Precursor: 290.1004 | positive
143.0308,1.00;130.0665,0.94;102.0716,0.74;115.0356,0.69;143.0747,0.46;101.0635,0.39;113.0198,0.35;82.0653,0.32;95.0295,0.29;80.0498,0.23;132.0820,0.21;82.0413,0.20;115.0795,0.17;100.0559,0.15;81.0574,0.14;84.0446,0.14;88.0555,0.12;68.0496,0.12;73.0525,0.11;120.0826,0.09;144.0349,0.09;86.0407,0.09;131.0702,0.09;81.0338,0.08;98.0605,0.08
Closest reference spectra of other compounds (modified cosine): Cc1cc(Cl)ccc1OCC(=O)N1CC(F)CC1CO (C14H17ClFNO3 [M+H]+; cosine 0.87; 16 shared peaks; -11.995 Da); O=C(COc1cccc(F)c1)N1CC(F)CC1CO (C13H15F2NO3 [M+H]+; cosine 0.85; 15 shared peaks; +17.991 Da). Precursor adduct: [M+H]+. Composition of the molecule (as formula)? C13H14F3NO3. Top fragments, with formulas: 143.0747 C7H10FNO+; 143.0308 C7H5F2O+; 130.0665 C6H9FNO+; 115.0356 C6H5F2+; 102.0716 C5H9FN+. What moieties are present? amide; alcohol; benzene ring; pyrrolidine; aryl fluoride. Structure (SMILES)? O=C(COc1ccc(F)cc1F)N1CC(F)CC1CO. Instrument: Bruker timsTOF Pro 2. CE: 40 eV. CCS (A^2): 159.5.
